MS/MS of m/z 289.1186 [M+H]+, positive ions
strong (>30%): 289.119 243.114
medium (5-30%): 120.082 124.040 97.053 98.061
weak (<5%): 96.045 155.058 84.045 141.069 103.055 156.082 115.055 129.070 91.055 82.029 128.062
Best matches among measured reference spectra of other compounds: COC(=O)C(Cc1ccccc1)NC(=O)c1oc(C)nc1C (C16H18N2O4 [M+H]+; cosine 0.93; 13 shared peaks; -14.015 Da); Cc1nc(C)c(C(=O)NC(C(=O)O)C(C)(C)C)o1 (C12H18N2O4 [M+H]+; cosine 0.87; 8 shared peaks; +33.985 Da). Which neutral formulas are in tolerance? C15H16N2O4 (+1.1 ppm), C18H15F3 (-4.4 ppm), C14H21ClO4 (-5.3 ppm), C8H21N2O7P (+9.3 ppm); 39 CHNOPSFCl formulas within 10 ppm. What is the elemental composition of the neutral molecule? C15H16N2O4. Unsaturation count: 9. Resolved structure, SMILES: Cc1nc(C)c(C(=O)NC(Cc2ccccc2)C(=O)O)o1. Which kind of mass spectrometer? Bruker timsTOF Pro 2. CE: 20/40/60 eV combined. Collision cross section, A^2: 170.2.
